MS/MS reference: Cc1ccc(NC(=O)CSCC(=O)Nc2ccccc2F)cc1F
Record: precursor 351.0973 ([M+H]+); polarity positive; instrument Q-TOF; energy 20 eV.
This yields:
intense | 212.0547 198.0390 240.0492 [C11H11FNO2S+]
moderate | 138.0719 226.0339 [C10H9FNO2S+] 124.0562 [C7H7FN+] 214.0515
faint | 200.0354 170.0445 351.0989 [C17H17F2N2O2S+]
CCS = 184.8
